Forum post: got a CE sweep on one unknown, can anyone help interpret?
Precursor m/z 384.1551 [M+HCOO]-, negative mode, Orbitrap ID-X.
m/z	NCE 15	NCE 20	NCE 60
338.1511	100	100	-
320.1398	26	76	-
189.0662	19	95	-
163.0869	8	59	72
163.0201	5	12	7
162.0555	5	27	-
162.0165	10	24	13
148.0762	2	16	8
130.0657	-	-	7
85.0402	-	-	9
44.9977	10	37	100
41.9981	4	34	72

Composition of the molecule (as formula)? C19H21N3O3. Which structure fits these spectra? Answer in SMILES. C1c2ccccc2C(NC(=O)NCCNC(=O)c2ccccc2)C1O.
